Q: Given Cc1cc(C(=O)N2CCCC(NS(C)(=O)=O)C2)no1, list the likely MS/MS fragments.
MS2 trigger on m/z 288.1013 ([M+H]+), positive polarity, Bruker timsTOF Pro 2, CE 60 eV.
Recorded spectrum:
67.042: 8 [C4H5N+]; 67.054: 2 [C5H7+]; 68.049: 5 [C4H6N+]; 80.049: 5 [C5H6N+]; 82.029: 5 [C4H4NO+]; 82.066: 12 [C5H8N+]
84.081: 9 [C5H10N+]; 92.050: 4 [C6H6N+]; 110.024: 100 [C5H4NO2+]; 110.060: 10 [C6H8NO+]; 127.087: 6 [C6H11N2O+]
